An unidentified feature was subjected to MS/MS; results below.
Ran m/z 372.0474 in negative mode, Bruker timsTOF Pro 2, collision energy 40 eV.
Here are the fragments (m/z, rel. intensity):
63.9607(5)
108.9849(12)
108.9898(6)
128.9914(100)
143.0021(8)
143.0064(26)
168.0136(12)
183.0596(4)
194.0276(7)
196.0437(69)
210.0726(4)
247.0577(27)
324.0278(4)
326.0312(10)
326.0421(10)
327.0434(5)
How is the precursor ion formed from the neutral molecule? [M+HCOO]-
Uncharged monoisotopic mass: 327.0496
Q: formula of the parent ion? C16H16ClFNO4S-
For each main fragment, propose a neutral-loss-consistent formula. 128.9914 C6H3ClF-; 108.9849 C6H2Cl-
Which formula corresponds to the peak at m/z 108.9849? C6H2Cl-
The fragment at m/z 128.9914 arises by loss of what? C10H13NO4S
Determine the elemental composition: C15H15ClFNO2S
RDB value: 8
Functional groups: aniline nitrogen, benzene ring, aryl fluoride, aryl chloride
Give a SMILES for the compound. S(C)(=O)(=O)c1cc(NCc2ccc(Cl)c(F)c2)ccc1C
